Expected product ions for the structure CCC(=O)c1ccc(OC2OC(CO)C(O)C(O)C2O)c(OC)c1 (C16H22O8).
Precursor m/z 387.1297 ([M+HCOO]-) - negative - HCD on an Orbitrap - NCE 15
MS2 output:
intense (>30%) at m/z 179.071 44.998.
moderate (5-30%) at m/z 387.129 207.050.
